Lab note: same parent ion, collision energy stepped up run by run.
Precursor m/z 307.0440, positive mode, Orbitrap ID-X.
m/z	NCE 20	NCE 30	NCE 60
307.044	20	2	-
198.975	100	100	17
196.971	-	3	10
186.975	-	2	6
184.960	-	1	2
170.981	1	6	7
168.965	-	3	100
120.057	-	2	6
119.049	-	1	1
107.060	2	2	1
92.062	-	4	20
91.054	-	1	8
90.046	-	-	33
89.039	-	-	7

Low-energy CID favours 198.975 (C8H8BrO+), whereas high-energy CID favours 168.965 (C7H6Br+).
1. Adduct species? [M+H]+
2. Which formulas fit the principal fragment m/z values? 198.975 C8H8BrO+; 168.965 C7H6Br+; 92.062 C7H8+; 90.046 C7H6+
3. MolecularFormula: C14H15BrN2O
4. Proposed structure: COc1ccc(Br)cc1CNCc1ccccn1
